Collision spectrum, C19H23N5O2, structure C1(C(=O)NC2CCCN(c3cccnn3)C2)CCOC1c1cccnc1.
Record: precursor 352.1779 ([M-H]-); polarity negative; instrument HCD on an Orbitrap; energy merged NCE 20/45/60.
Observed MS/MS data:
41.9979 : 118 <CNO->, 67.0183 : 33 <C4H3O->, 84.0447 : 116 <C4H6NO->, 94.0402 : 104 <C4H4N3->, 116.0495 : 31 <C8H6N->, 118.0653 : 138 <C8H8N->, 120.0445 : 279 <C7H6NO->, 145.0397 : 38 <C8H5N2O->, 163.0504 : 22 <C8H7N2O2->, 177.1133 : 48 <C9H13N4->, 245.1394 : 121 <C13H17N4O->, 324.1455 : 70 <C17H18N5O2->, 352.1768 : 999 <C19H22N5O2->
